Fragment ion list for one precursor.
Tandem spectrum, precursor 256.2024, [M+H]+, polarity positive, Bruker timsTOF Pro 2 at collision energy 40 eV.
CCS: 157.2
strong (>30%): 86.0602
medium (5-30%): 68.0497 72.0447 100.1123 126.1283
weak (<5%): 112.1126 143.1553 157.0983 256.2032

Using [M+H]+, the arithmetic 256.2024 - 1.0073 gives 255.1951 Da for M.
Of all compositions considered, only C13H25N3O2 agrees within 10 ppm (error +1.7 ppm, RDBE 3).
Which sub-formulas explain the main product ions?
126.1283 C8H16N+, loss of C5H10N2O2
100.1123 C6H14N+, loss of C7H12N2O2
86.0602 C4H8NO+, loss of C9H18N2O
72.0447 C3H6NO+, loss of C10H20N2O
68.0497 C4H6N+, loss of C9H20N2O2
Substructure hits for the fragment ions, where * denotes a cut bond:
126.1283 *CCN1CCCCC1C
100.1123 *N1CCCCC1C
86.0602 *C1CC(O)CN1
68.0497 *C1CNC(*)C1
The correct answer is 4-hydroxy-N-[2-(2-methylpiperidin-1-yl)ethyl]pyrrolidine-2-carboxamide, C13H25N3O2, SMILES CC1CCCCN1CCNC(=O)C1CC(O)CN1.
